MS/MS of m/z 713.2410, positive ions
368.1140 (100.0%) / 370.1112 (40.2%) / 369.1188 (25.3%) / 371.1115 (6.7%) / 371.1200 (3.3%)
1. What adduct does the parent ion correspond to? [2M+Na]+
2. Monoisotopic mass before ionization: 345.1244
3. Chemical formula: C18H20ClN3O2
4. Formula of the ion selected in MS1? C36H40Cl2N6NaO4+
5. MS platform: Bruker timsTOF Pro 2
6. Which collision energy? 20 eV
7. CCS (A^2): 246.9
